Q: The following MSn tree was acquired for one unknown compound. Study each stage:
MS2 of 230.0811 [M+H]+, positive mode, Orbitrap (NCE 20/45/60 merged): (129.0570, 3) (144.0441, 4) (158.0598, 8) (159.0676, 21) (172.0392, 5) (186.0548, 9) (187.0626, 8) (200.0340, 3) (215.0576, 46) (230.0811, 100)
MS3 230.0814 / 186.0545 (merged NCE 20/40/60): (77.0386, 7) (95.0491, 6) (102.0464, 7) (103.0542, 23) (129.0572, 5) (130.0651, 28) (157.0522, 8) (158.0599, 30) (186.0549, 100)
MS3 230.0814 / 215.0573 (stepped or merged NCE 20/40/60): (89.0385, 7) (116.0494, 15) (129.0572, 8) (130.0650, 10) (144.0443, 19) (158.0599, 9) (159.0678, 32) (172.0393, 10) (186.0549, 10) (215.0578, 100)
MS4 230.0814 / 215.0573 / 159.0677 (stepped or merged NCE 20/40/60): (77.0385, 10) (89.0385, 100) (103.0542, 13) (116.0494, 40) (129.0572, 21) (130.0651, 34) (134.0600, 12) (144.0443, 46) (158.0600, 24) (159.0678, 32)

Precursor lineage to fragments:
C13H12NO3+, minus C2H4O gives C11H8NO2+
C13H12NO3+, minus CH3 gives C12H9NO3+, minus C2O2 gives C10H9NO+
formula	C13H11NO3
smiles	COc1ccc2c(OC)c3ccoc3nc2c1
name	Evolitrine
reported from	Sarcomelicope argyrophylla, Drummondita calida, Boronia pinnata and 11 more
